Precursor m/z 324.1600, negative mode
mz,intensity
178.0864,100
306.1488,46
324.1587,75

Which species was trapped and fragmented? [M-H]-
Composition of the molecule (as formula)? C20H23NO3
What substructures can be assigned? amide; alcohol; benzene ring
SMILES: CC(C)Oc1ccc(C(=O)NCC2(O)Cc3ccccc3C2)cc1
Instrument: Orbitrap ID-X
Which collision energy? NCE 20
